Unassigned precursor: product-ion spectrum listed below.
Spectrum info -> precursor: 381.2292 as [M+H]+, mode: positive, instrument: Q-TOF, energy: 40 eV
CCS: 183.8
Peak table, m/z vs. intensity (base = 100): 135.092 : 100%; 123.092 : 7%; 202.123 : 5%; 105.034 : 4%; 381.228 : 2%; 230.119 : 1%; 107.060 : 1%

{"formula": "C22H28N4O2", "smiles": "CC1(C(=O)NCc2cnc3n2CCCC3)CCCN(C(=O)c2ccccc2)C1"}
